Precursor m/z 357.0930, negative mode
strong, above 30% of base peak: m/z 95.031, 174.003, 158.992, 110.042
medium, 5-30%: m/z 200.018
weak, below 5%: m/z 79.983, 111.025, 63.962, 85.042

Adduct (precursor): [M-H]-. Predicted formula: C15H19FN2O5S. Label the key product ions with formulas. 200.018 C8H7FNO2S-; 174.003 C6H5FNO2S-; 158.992 C6H4FO2S-; 95.031 C6H4F-. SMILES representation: CC(NS(=O)(=O)c1ccc(F)cc1)C(=O)NC1(CC(=O)O)CCC1. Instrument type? Bruker timsTOF Pro 2. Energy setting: 60 eV. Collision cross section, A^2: 172.4.
